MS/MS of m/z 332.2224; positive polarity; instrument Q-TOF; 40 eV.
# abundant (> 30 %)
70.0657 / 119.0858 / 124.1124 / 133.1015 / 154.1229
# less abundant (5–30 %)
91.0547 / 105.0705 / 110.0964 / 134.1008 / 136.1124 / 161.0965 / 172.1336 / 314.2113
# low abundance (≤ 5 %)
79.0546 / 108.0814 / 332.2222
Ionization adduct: [M+H]+
Top-ranked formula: C20H29NO3
Propose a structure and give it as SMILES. Cc1cc(C)cc(CCC(=O)N2CCCC2C2COCCC2O)c1
